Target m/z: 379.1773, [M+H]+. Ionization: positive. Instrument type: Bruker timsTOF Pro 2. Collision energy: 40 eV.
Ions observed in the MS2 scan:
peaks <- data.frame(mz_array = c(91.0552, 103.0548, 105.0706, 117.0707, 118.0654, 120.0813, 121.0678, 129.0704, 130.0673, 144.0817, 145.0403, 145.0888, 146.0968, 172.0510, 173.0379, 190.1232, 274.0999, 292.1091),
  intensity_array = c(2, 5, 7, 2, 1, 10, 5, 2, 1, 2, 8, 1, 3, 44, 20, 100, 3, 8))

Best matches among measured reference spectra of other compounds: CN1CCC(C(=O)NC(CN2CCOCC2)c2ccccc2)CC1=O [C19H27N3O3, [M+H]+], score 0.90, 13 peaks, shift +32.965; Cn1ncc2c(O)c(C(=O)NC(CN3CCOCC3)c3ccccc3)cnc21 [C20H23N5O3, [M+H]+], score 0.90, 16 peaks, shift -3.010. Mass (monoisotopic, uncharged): 378.1692. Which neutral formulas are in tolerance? C16H25F3N4OS (-0.2 ppm), C21H22N4O3 (+2.2 ppm), C19H29F3S2 (+9.9 ppm); 88 CHNOPSFCl formulas within 10 ppm. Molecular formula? C21H22N4O3. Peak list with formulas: 292.1091 C17H14N3O2+, 190.1232 C12H16NO+, 172.0510 C9H6N3O+, 145.0403 C8H5N2O+, 120.0813 C8H10N+. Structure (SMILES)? C1CN(CC(NC(=O)c2n[nH]c3ccccc3c2=O)c2ccccc2)CCO1.
